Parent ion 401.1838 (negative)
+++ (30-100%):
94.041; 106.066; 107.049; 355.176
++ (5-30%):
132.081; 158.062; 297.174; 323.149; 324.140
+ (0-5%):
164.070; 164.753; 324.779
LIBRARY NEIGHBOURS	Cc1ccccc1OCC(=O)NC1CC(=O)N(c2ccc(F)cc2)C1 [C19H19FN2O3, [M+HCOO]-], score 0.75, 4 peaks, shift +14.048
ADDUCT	[M+HCOO]-
CANDIDATE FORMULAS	C12H30ClN6O2P (-0.1 ppm), C19H24N4O3 (+2.1 ppm), C13H25N8O2P (+5.0 ppm), C14H33ClN4S2 (+5.8 ppm); 50 CHNOPSFCl formulas within 10 ppm
FORMULA	C19H24N4O3
RDBE	10
SMILES	COC1CC(CNC(=O)COc2ccccc2C)N(c2ccncn2)C1
INSTRUMENT	Bruker timsTOF Pro 2
COLLISION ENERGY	20/40/60 eV combined
CCS	206.1
